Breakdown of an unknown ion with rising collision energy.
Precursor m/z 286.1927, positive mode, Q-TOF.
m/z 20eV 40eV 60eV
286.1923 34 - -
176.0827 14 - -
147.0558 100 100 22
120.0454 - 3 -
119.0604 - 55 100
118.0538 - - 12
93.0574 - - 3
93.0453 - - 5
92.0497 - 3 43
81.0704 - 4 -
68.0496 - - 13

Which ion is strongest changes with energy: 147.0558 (C8H7N2O+) at the low end, 119.0604 (C7H7N2+) at the high end.
Q: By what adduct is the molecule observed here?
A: [M+H-H2O]+
Q: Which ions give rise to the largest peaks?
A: 176.0827 C9H10N3O+, 147.0558 C8H7N2O+, 119.0604 C7H7N2+, 118.0538 C7H6N2+, 68.0496 C4H6N+
Q: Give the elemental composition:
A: C17H25N3O2
Q: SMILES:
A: CC(C)(CNC(=O)c1cnc(C2CC2)nc1)C1(O)CCCC1
Q: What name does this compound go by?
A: 2-cyclopropyl-N-[2-(1-hydroxycyclopentyl)-2-methylpropyl]pyrimidine-5-carboxamide
